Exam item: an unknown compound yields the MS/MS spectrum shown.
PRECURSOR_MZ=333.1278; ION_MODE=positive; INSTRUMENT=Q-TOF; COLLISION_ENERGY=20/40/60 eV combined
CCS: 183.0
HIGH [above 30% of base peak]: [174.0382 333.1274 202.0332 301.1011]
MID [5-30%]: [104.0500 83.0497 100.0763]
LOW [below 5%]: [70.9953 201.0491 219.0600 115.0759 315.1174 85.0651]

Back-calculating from [M+H]+, 333.1278 - 1.0073 yields a neutral mass of 332.1205 Da.
10 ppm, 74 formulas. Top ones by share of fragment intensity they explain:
C8H22FN6O3PS +2.9 ppm, 95%
C11H19F3N2O6 +3.0 ppm, 93%
C14H19ClF2N4O -3.1 ppm, 57%
C17H20N2O3S +3.2 ppm, 100%
C8H25N6O2PS2 -3.9 ppm, 57%
Fragment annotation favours C17H20N2O3S, with a +3.2 ppm error and RDBE of 9.
Annotated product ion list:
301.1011 C16H17N2O2S+, loss of methanol (CH4O)
202.0332 C11H8NOS+, loss of C6H13NO2
174.0382 C10H8NS+, loss of C7H13NO3
100.0763 C5H10NO+, loss of C12H11NO2S
83.0497 C5H7O+, loss of C12H14N2O2S
Each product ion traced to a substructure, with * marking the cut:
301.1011 *C1CCOCC1NC(=O)Cc1csc(-c2ccccc2)n1
202.0332 *C(=O)Cc1csc(-c2ccccc2)n1
174.0382 *Cc1csc(-c2ccccc2)n1
100.0763 *NC1COCCC1*
Compound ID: rac-N-[(3R,4R)-4-methoxyoxan-3-yl]-2-(2-phenyl-1,3-thiazol-4-yl)acetamide; molecular formula C17H20N2O3S; SMILES COC1CCOCC1NC(=O)Cc1csc(-c2ccccc2)n1
